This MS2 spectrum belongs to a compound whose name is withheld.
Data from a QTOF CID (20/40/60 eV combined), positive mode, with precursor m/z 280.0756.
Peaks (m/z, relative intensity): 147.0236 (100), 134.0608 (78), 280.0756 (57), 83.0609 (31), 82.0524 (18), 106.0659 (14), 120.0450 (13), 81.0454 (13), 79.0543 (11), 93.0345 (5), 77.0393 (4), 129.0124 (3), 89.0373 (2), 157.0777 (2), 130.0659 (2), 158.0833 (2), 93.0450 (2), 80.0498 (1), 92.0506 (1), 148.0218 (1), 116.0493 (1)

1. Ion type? [M+H]+
2. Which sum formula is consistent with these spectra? C12H13N3O3S
3. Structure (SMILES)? Cc1[nH]ncc1S(=O)(=O)N1CCOc2ccccc21
4. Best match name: 4-[(5-methyl-1H-pyrazol-4-yl)sulfonyl]-3,4-dihydro-2H-1,4-benzoxazine
